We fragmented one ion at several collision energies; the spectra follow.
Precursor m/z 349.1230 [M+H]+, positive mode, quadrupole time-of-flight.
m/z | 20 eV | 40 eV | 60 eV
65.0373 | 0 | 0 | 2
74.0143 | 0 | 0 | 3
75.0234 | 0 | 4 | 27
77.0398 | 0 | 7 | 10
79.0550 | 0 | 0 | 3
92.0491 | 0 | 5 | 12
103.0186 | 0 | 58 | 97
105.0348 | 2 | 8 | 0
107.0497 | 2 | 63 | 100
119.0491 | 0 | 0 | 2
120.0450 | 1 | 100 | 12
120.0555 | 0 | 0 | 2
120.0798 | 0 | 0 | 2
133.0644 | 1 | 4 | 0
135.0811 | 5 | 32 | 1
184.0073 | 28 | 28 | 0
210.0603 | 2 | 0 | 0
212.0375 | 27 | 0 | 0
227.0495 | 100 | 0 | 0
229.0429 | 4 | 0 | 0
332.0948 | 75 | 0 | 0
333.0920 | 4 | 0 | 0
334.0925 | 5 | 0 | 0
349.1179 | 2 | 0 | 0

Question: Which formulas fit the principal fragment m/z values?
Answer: 332.0948 C17H18NO4S+, 212.0375 C9H10NO3S+, 184.0073 C7H6NO3S+, 135.0811 C9H11O+, 120.0450 C7H6NO+, 107.0497 C7H7O+, 103.0186 C7H3O+, 92.0491 C6H6N+
Question: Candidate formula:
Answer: C17H20N2O4S
Question: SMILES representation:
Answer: CCOc1ccc(CN(C)S(=O)(=O)c2ccc(C(N)=O)cc2)cc1
